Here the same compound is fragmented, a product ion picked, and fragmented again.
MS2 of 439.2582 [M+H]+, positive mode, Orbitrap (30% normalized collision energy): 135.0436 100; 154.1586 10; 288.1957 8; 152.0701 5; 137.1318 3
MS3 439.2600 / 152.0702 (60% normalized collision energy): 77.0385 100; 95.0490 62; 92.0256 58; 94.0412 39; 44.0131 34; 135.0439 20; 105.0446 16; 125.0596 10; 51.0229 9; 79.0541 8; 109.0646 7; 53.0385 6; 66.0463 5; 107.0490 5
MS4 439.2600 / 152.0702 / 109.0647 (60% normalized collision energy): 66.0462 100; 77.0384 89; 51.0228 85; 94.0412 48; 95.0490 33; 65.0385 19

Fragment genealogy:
C26H35N2O4+, minus C18H25NO2 gives C8H10NO2+, minus CHNO gives C7H9O+
What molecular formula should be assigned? C26H34N2O4
Structure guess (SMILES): C1(C)(C)CC(NC(=O)c2ccc(OC)cc2)CC(C)(CNC(=O)c2ccc(OC)cc2)C1
